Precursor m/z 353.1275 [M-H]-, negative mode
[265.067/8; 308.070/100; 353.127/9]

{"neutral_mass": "354.1362", "formula": "C15H22N4O4S", "fragments": "308.070 C13H14N3O4S-; 265.067 C12H13N2O3S-", "neutral_losses": "C2H7N (dimethylamine or ethylamine) to 308.070", "smiles": "C=CCNS(=O)(=O)c1cccc(C(=O)NCCNC(=O)N(C)C)c1", "instrument": "Bruker timsTOF Pro 2", "collision_energy": "20 eV", "ccs": "190.7"}
